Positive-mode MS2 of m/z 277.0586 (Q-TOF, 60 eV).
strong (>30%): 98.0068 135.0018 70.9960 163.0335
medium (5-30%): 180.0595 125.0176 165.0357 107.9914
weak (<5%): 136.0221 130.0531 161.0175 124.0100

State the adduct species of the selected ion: [M+H]+
Formula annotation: C12H12N4S2
What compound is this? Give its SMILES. CCc1nc(NCc2cscn2)c2ccsc2n1
